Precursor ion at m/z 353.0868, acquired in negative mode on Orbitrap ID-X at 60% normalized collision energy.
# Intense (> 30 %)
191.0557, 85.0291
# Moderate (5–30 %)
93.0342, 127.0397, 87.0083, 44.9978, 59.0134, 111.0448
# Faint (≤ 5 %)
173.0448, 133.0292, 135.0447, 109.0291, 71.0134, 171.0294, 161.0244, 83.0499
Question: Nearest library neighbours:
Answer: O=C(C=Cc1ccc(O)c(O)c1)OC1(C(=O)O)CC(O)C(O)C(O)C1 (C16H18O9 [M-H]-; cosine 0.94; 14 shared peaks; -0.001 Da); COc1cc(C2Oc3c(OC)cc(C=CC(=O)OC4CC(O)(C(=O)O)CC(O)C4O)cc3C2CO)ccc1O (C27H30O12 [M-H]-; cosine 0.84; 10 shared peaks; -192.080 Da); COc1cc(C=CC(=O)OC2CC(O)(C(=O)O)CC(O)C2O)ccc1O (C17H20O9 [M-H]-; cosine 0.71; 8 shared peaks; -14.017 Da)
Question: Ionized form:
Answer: [M-H]-
Question: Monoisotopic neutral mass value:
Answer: 354.0951
Question: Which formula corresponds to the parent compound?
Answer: C16H18O9
Question: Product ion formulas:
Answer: 191.0557 C7H11O6-, 127.0397 C6H7O3-, 93.0342 C6H5O-, 87.0083 C3H3O3-, 85.0291 C4H5O2-
Question: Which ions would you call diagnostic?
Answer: 191.0557 = quinate; 59.0134 = acetate or sugar cross-ring ion
Question: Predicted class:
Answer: Organooxygen compounds / Alcohols and polyols
Question: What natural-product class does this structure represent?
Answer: Shikimates and Phenylpropanoids; Phenylpropanoids (C6-C3)
Question: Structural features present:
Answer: carboxylic acid, ester, phenol, alcohol, benzene ring
Question: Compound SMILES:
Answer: OC1CC(O)(C(=O)O)CC(OC(=O)C=Cc2ccc(O)c(O)c2)C1O
